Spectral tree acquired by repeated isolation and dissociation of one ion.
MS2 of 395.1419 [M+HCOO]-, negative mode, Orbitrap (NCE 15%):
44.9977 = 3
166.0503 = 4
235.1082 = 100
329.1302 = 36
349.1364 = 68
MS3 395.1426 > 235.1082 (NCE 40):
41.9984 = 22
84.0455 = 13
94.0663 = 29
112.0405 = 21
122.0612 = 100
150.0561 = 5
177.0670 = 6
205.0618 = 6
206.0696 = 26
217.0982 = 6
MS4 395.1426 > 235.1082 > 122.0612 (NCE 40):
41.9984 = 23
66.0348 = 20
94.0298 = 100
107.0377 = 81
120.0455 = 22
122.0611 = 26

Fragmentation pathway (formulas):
C19H21F2N2O5- -(C7H6F2O2)-> C12H15N2O3- -(C5H7NO2)-> C7H8NO-
Q: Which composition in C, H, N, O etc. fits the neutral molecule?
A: C18H20F2N2O3
Q: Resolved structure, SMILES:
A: CCc1cc(C(=O)NC(CC)C(O)c2c(F)cccc2F)cc(=O)[nH]1
